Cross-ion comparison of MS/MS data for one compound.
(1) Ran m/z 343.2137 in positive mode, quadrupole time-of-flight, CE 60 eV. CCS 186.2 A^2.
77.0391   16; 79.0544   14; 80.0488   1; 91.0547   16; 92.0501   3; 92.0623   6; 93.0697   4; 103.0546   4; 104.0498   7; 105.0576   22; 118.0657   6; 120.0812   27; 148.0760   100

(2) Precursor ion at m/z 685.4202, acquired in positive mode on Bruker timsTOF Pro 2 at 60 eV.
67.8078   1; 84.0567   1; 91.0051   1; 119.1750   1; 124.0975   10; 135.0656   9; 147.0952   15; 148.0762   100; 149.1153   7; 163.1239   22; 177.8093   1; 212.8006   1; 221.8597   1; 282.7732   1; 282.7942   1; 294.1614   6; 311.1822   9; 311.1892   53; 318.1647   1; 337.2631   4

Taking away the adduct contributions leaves 342.2064 from 343.2137 as [M+H]+, 342.2065 from 685.4202 as [2M+H]+.
- What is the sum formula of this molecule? C19H26N4O2
- Determine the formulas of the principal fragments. from the [2M+H]+ precursor, 311.1892 C18H23N4O+; 163.1239 C10H15N2+; 148.0762 C9H10NO+; 124.0975 C7H12N2+
- Suggested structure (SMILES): Cc1cc(CN2CCCN(C(=O)c3ccc(N(C)C)cc3)CC2)no1
